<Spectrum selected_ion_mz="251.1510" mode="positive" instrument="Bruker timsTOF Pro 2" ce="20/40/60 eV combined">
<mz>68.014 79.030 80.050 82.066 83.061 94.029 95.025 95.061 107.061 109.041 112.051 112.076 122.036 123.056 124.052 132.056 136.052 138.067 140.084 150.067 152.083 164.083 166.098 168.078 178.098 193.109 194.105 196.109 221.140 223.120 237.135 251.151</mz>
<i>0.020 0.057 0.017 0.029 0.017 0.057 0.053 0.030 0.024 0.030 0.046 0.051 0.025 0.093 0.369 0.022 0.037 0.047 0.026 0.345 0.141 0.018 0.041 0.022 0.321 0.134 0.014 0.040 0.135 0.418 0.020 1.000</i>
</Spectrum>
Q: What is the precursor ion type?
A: [M+H]+
Q: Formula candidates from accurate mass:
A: C9H19FN4O3 (-1.6 ppm), C12H18N4O2 (+3.0 ppm), C10H23N2O3P (-3.6 ppm), C12H26OS2 (+4.9 ppm), C11H22O6 (+8.3 ppm); 7 CHNOPSFCl formulas within 10 ppm
Q: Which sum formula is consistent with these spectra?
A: C12H18N4O2
Q: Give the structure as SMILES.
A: CCOc1cc(N2CC(NC3COC3)C2)ncn1
Q: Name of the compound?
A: 1-(6-ethoxypyrimidin-4-yl)-N-(oxetan-3-yl)azetidin-3-amine
